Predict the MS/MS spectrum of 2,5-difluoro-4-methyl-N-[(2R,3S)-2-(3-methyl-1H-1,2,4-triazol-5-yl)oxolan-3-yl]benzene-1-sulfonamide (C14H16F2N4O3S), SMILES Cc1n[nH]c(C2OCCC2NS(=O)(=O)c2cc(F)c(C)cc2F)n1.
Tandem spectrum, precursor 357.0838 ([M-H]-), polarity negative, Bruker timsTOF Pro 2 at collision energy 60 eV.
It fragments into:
+++, over 30%: 107.031 110.036 127.037. ++, 5 to 30%: 77.965 82.041 87.024 112.051 142.048 149.052 167.094 174.048 206.010. +, up to 5%: 95.049 96.057 108.057 109.045 113.021 120.044 126.029 143.033.
